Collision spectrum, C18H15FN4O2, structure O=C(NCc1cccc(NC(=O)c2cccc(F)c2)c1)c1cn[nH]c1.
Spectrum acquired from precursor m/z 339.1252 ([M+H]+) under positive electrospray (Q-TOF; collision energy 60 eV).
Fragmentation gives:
75.023 6 C6H3+
77.039 30 C6H5+
95.029 79 C6H4F+
104.050 19 C7H6N+
123.025 100 C7H4FO+
132.045 82
165.070 19
170.053 6
180.082 5
183.061 18
185.064 7 C12H8FN+
190.066 6
208.056 6 C14H7FN+
209.064 5 C14H8FN+
210.069 5
227.074 7
